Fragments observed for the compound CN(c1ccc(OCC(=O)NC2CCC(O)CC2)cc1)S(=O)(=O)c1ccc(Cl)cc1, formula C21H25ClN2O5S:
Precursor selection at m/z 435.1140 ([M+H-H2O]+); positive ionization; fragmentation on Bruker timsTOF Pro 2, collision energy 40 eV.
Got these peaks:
strong: m/z 81.070 [C6H9+] / 122.061 [C7H8NO+] / 138.092 [C8H12NO+] / 139.099 [C8H13NO+] / 179.082 [C9H11N2O2+]
medium: m/z 79.054 [C6H7+] / 96.082 [C6H10N+] / 106.065 [C7H8N+] / 107.073 [C7H9N+] / 110.097 [C7H12N+] / 134.061 [C8H8NO+] / 135.068 / 174.962 [C6H4ClO2S+] / 180.090 [C9H12N2O2+] / 310.031 [C14H13ClNO3S+]
Ion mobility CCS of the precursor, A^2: 207.6
